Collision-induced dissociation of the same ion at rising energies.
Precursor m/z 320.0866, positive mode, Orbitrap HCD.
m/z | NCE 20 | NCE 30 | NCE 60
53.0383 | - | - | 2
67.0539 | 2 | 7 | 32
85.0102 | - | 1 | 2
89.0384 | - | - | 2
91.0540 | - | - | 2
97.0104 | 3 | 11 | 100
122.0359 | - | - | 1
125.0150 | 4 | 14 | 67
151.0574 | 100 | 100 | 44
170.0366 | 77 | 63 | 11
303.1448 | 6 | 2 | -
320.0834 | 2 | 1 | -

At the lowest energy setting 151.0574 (C9H11S+) is the base peak; at the highest, 97.0104 (C5H5S+) is.
- The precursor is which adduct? [M+H]+
- Dominant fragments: 170.0366 C8H9ClNO+, 151.0574 C9H11S+, 125.0150 C7H6Cl+, 97.0104 C5H5S+, 67.0539 C5H7+
- What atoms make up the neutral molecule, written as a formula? C17H18ClNOS
- In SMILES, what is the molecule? C1CCC(NC(=O)Cc2ccccc2Cl)(c2cccs2)C1
